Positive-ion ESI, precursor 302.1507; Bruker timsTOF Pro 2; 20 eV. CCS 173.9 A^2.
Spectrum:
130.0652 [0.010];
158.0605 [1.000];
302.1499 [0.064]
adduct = [M+H]+
formula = C16H19N3O3
smiles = NC(=O)C1(O)CCN(Cc2cnc(-c3ccccc3)o2)CC1
